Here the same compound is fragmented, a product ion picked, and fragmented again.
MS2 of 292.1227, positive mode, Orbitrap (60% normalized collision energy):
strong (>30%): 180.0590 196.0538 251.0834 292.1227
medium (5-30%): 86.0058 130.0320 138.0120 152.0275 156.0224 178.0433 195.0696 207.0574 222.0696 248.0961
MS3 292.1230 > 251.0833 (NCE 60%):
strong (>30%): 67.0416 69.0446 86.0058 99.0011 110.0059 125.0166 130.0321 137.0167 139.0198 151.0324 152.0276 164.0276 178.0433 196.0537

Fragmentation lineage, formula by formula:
C13H18N5OS+ -(C3H5)-> C10H13N5OS+
1. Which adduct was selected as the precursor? [M+H]+
2. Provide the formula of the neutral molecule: C13H17N5OS
3. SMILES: c1sc(N2CCOCC2)nc1-c1nnc2n1CCCC2
